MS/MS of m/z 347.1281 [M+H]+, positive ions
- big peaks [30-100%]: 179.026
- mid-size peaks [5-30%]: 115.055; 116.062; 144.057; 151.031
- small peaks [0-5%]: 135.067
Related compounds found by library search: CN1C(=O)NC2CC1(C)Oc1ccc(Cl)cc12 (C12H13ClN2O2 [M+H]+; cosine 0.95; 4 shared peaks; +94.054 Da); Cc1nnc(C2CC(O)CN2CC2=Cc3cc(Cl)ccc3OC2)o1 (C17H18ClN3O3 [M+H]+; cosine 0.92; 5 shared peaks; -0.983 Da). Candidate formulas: C17H19ClN4O2 (+3.4 ppm), C9H24Cl2N8S (-3.9 ppm), C16H27O2PS2 (+5.2 ppm), C14H29Cl2O3P (-6.7 ppm), C11H24Cl2N4O4 (+9.7 ppm); 87 CHNOPSFCl formulas within 10 ppm. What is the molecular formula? C17H19ClN4O2. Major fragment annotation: 179.026 C10H8ClO+, 151.031 C9H8Cl+, 135.067 C6H7N4+, 116.062 C9H8+, 115.055 C9H7+. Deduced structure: COC1CC(c2ncn[nH]2)N(CC2=Cc3cc(Cl)ccc3OC2)C1. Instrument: Bruker timsTOF Pro 2. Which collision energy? 40 eV.
